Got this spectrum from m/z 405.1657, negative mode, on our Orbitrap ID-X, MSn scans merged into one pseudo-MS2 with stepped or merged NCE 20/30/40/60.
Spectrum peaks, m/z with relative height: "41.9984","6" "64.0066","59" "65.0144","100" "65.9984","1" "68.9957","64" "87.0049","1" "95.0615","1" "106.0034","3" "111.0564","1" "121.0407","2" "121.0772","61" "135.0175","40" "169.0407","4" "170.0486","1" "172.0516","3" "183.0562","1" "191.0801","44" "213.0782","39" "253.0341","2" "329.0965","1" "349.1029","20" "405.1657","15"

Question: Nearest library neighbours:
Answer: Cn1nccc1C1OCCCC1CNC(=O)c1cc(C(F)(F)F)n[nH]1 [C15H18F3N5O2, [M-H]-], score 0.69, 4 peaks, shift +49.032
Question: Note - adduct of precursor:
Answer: [M-H]-
Question: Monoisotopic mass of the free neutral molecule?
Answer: 406.1729
Question: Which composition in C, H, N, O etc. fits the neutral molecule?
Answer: C19H21F3N6O
Question: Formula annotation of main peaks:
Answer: 213.0782 C11H9N4O-; 191.0801 C8H10F3N2-; 135.0175 C4H2F3N2-; 121.0772 C7H9N2-; 68.9957 CF3-
Question: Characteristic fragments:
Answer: 41.9984 = cyanate
Question: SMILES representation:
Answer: Cc1cc(C)n(-c2ccc(NC(=O)c3cnn(C(C)(C)C)c3C(F)(F)F)cn2)n1
